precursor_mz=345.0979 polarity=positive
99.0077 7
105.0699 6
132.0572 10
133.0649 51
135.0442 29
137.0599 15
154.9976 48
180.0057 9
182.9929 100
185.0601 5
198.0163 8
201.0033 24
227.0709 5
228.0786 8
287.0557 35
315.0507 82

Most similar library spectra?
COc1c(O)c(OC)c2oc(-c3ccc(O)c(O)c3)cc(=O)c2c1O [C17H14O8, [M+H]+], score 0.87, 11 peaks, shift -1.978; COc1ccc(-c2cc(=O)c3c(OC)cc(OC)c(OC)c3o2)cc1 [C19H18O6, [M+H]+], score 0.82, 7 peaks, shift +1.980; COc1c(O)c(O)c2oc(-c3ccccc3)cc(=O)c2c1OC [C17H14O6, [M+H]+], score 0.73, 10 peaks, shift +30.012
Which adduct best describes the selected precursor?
[M+H]+
Which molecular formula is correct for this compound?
C18H16O7
What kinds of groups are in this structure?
phenol, methoxy, benzene ring
SMILES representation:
COc1ccc(-c2cc(=O)c3c(O)c(OC)c(O)c(OC)c3o2)cc1
Proposed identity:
Nevadensin
Isolated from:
Mentha x piperita, Limnophila geoffrayi, Ocimum americanum, Helianthus annuus, among others
Instrument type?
Orbitrap ID-X
Collision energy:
60% (normalized)
